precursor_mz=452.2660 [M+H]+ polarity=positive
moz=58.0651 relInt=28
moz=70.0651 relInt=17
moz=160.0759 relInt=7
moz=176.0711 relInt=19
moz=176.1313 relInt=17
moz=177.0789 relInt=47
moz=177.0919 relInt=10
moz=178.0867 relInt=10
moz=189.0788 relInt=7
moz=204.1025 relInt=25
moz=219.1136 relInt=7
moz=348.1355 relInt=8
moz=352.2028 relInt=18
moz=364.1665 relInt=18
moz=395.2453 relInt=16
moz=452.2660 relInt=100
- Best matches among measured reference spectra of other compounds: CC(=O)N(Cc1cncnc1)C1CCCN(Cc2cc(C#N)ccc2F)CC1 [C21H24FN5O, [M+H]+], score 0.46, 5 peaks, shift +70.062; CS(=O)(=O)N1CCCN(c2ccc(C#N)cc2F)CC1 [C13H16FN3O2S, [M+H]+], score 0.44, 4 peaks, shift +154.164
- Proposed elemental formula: C25H33N5O3
- Deduced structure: CNC(=O)N1N=C(c2ccc(N3CCN(C)CC3)cc2)c2cc(OC)c(OC)cc2CC1C
- Library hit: (rac)-BAY1238097
- Instrument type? Orbitrap ID-X
- Energy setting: NCE 20/45/60 merged
